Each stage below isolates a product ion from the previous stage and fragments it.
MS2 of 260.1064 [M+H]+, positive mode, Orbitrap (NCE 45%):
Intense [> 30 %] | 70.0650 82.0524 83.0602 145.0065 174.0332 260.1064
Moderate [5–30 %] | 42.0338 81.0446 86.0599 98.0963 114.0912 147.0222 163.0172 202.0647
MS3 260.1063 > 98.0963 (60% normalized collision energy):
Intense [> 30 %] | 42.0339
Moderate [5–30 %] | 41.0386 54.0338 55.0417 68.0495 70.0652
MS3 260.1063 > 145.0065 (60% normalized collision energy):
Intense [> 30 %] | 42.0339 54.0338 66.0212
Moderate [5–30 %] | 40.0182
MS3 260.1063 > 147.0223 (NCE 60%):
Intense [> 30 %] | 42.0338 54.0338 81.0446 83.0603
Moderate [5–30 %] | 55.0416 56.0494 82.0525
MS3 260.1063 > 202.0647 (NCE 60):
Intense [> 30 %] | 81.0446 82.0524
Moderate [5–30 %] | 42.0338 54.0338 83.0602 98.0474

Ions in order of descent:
C10H18N3O3S+ -(C4H6N2O3S)-> C6H12N+
C10H18N3O3S+ -(C6H13NO)-> C4H5N2O2S+
C10H18N3O3S+ -(C6H11NO)-> C4H7N2O2S+
C10H18N3O3S+ -(C3H6O)-> C7H12N3O2S+
{"formula": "C10H17N3O3S", "smiles": "CC1CN(S(=O)(=O)c2cn(C)cn2)CCCO1"}
